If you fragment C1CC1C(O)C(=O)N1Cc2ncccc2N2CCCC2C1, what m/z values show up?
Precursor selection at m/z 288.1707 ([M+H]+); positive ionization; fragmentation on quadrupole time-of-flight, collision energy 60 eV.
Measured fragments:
 ProductMz     height annotation
    80.050          7     C5H6N+
    92.050         42     C6H6N+
   117.058         20     C8H7N+
   118.053         11    C7H6N2+
   119.061         33    C7H7N2+
   121.077          7    C7H9N2+
   130.066         18     C9H8N+
   131.062         62    C8H7N2+
   132.071         29
   144.069         13    C9H8N2+
   145.074         39
   147.090          7
   156.071         18
   157.077         48   C10H9N2+
   159.092        100  C10H11N2+
   161.108         20  C10H13N2+
   169.077          8   C11H9N2+
   171.092         20  C11H11N2+
   173.108         23  C11H13N2+
CCS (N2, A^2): 164.4
